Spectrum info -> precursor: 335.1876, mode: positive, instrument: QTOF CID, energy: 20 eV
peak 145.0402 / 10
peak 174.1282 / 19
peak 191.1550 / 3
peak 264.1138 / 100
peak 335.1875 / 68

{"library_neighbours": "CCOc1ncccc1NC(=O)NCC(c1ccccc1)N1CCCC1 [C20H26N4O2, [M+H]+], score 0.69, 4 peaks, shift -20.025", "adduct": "[M+H]+", "formula": "C20H22N4O", "groups": "amide; tertiary amine; benzene ring; pyridine; pyrrolidine", "smiles": "O=C(NC(CN1CCCC1)c1ccccc1)c1c[nH]c2ncccc12"}
